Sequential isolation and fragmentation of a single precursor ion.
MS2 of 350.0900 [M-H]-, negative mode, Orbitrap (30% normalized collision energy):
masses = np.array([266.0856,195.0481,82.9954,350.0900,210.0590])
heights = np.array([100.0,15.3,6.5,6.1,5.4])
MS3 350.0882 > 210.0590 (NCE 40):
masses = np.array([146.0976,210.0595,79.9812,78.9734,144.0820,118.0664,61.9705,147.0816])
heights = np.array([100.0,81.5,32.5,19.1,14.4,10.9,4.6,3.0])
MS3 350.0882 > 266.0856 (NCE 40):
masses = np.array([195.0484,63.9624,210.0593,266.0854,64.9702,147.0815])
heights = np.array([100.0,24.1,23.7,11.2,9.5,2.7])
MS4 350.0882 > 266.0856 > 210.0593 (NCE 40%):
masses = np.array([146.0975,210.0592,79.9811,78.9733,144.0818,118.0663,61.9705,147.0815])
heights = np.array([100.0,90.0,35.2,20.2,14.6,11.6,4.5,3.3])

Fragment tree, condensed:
C17H20NO3S2- -(C7H8OS)-> C10H12NO2S-
C17H20NO3S2- -(C4H4S)-> C13H16NO3S- -(C3H4O)-> C10H12NO2S-
FORMULA	C17H21NO3S2
SMILES	CC(O)(CNS(=O)(=O)c1ccc2c(c1)CCCC2)c1cccs1
